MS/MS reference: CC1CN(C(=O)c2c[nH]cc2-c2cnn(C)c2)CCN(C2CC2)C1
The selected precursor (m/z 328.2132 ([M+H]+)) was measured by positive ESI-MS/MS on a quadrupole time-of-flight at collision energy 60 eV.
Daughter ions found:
(84.081,21) C5H10N+
(105.045,24) C6H5N2+
(106.029,23) C6H4NO+
(119.061,56) C7H7N2+
(133.040,100) C7H5N2O+
(146.072,20) C8H8N3+
(159.043,91) C8H5N3O+
(174.067,48) C9H8N3O+
